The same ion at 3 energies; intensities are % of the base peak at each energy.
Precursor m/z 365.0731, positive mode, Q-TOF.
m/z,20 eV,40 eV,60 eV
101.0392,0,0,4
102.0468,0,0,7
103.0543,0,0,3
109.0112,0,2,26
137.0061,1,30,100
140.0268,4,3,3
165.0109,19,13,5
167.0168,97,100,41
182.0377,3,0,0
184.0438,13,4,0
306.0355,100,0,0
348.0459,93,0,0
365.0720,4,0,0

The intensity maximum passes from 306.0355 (C15H13ClNO2S+) at low energy to 137.0061 (C7H5OS+) at high energy.
Precursor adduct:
[M+H]+
What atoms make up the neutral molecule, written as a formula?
C17H17ClN2O3S
Enter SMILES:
NC(=O)CC(NC(=O)c1cc2c(s1)CCOC2)c1cccc(Cl)c1
Identified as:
(3R)-3-(3-chlorophenyl)-3-({4H,6H,7H-thieno[3,2-c]pyran-2-yl}formamido)propanamide
